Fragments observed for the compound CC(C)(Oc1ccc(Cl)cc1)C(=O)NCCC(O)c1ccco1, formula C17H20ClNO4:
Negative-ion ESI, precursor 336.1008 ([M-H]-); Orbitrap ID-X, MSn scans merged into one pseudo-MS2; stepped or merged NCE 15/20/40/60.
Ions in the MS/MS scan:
strong: 250.063 [C13H13ClNO2-]; 43.019 [C2H3O-]; 126.011; 67.019 [C4H3O-]; 126.995 [C6H4ClO-]
medium: 41.003 [C2HO-]; 182.037 [C9H9ClNO-]; 103.040; 57.034 [C3H5O-]; 49.008 [C4H-]; 84.045 [C4H6NO-]
